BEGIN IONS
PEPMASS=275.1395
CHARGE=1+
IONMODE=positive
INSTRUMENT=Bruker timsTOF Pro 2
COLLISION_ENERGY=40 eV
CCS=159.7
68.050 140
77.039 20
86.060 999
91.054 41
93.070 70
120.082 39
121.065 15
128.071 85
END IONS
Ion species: [M+H-CH3OH]+. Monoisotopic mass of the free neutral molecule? 306.1580. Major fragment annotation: 128.071 C6H10NO2+, 93.070 C7H9+, 91.054 C7H7+, 86.060 C4H8NO+, 68.050 C4H6N+. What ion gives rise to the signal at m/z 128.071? C6H10NO2+. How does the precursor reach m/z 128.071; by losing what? C9H9NO. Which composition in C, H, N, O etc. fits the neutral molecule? C16H22N2O4. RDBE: 7. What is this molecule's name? (2R,4R)-1-acetyl-4-hydroxy-N-{[2-(methoxymethyl)phenyl]methyl}pyrrolidine-2-carboxamide. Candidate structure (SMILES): COCc1ccccc1CNC(=O)C1CC(O)CN1C(C)=O.
